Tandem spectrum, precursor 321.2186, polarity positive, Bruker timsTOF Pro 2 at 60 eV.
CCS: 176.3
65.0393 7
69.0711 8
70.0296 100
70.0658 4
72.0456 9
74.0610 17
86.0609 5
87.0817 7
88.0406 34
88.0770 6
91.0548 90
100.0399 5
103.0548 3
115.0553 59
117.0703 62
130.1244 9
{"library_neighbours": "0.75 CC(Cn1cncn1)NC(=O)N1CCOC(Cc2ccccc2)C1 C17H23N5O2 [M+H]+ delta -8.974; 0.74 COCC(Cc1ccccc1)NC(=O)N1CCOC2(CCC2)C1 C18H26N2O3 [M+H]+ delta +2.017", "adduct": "[M+H]+", "formula": "C18H28N2O3", "precursor_ion": "C18H29N2O3+", "name": "N-(1-methoxy-3-phenylpropan-2-yl)-2-(propan-2-yl)morpholine-4-carboxamide", "smiles": "c1ccccc1CC(COC)NC(=O)N1CCOC(C(C)C)C1"}
